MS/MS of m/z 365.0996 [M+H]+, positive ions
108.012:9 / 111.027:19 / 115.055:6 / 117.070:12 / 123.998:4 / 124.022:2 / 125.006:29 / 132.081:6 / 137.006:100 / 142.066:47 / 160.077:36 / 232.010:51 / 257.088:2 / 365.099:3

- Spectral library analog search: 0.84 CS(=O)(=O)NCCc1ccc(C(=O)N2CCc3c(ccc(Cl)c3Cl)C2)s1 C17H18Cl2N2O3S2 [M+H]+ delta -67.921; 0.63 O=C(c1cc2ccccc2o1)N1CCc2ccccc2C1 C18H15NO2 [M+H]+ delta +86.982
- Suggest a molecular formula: C17H20N2O3S2
- In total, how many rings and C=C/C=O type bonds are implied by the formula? 9
- What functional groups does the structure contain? amide, sulfonamide, benzene ring, thiophene
- Write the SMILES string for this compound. CS(=O)(=O)NCCc1ccc(C(=O)N2CCc3ccccc3C2)s1
- Which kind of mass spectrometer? Bruker timsTOF Pro 2
- Collision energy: 40 eV
- Collision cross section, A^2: 179.0
